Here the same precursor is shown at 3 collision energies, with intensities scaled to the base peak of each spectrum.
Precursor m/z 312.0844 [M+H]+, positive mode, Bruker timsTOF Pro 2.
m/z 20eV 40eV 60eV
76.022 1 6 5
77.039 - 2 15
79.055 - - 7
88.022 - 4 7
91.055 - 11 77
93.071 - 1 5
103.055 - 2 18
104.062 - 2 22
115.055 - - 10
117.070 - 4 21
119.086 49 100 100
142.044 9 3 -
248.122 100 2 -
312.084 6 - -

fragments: 119.086 C9H11+, 117.070 C9H9+, 104.062 C8H8+, 103.055 C8H7+, 91.055 C7H7+, 77.039 C6H5+
formula: C13H17N3O2S2
smiles: Cc1ccc(C)c(CS(=O)(=O)c2nnc(N(C)C)s2)c1
name: 5-[(2,5-dimethylphenyl)methanesulfonyl]-N,N-dimethyl-1,3,4-thiadiazol-2-amine
